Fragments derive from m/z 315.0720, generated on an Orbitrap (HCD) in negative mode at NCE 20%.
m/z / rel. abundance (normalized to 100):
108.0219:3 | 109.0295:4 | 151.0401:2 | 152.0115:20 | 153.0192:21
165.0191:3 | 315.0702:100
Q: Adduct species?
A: [M-H]-
Q: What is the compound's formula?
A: C13H16O9
Q: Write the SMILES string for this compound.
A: O=C(O)c1cc(OC2OC(CO)C(O)C(O)C2O)ccc1O
